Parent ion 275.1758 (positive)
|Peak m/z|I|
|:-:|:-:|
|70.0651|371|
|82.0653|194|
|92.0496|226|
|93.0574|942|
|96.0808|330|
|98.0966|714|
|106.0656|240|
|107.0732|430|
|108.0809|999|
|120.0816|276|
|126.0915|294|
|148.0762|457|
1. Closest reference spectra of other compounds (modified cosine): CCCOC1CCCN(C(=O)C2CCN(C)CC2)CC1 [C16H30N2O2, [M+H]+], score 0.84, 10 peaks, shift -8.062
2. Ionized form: [M+H]+
3. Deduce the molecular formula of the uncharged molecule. C16H22N2O2
4. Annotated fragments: 148.0762 C9H10NO+; 126.0915 C7H12NO+; 108.0809 C7H10N+; 107.0732 C7H9N+; 98.0966 C6H12N+; 96.0808 C6H10N+; 93.0574 C6H7N+; 70.0651 C4H8N+
5. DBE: 7
6. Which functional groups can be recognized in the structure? amide, tertiary amine, benzene ring, piperidine
7. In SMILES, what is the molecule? CN1CCC(C(=O)Nc2ccc3c(c2)CCCO3)CC1
8. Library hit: N-(3,4-dihydro-2H-1-benzopyran-6-yl)-1-methylpiperidine-4-carboxamide
9. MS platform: Bruker timsTOF Pro 2
10. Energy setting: 60 eV
11. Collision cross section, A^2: 170.3
